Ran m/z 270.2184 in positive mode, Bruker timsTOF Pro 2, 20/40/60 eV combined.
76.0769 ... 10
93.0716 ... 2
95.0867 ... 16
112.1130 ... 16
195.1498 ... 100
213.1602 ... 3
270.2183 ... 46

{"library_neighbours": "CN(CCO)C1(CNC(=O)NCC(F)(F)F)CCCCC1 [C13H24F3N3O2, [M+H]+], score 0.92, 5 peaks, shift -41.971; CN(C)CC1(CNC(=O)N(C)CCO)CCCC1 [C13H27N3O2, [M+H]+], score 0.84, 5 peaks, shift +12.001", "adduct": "[M+H]+", "formula": "C14H27N3O2", "precursor_ion": "C14H28N3O2+", "fragments": "195.1498 C11H19N2O+, 112.1130 C7H14N+, 95.0867 C7H11+, 76.0769 C3H10NO+", "smiles": "CN(CCO)C1(CNC(=O)NC2CC2)CCCCC1"}
